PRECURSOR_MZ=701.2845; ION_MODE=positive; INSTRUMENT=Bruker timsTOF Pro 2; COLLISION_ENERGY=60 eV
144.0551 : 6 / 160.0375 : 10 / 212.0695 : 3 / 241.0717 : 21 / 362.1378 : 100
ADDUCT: [2M+Na]+
NEUTRAL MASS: 339.1471
FORMULA: C20H21NO4
FRAGMENTS: 212.0695 C13H10NO2+, 160.0375 C7H7NNaO2+, 144.0551 C8H9NaO+
SMILES: c1(C)cc(OCC(=O)N(Cc2ccco2)Cc2ccco2)ccc1C
